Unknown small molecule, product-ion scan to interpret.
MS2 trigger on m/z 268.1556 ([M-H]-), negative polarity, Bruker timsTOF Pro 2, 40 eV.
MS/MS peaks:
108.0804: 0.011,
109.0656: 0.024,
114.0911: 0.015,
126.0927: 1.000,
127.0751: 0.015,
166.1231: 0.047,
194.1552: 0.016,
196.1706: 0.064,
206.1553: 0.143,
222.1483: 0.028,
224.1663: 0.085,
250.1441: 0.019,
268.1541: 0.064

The [M-H]- assignment implies a neutral mass of 268.1556 + 1.0073 = 269.1629 Da.
Note: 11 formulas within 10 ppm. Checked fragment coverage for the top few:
C14H23NO4 +0.6 ppm, 100%
C8H24N5O3P +4.5 ppm, 98%
C7H20FN7O3 +6.4 ppm, 92%
C12H20FN5O -8.6 ppm, 90%
Top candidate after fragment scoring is C14H23NO4 at +0.6 ppm with RDBE 4.
The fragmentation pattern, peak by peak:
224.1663 C13H22NO2-, loss of carbon dioxide (CO2)
206.1553 C13H20NO-, loss of CH2O3
196.1706 C12H22NO-, loss of C2O3
166.1231 C10H16NO-, loss of C4H6O3
126.0927 C7H12NO-, loss of C7H10O3
Substructure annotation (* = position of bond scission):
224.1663 *C1CCCC(C(=O)NCC2(C)CCCO2)C1
126.0927 *NC(=O)C1CCCC(*)C1
ID: CC1(CNC(=O)C2CCCC(C(=O)O)C2)CCCO1  FORMULA: C14H23NO4
